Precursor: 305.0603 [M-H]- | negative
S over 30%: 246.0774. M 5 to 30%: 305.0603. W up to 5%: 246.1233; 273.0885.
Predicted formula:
C15H10N6S
Anyone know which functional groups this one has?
nitrile, benzene ring, pyridine, imidazole
Enter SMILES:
c1(C#N)c(C)cc(Sc2ncn[nH]2)n2c1nc1ccccc12
Instrument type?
Orbitrap ID-X
Which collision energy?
NCE 20%
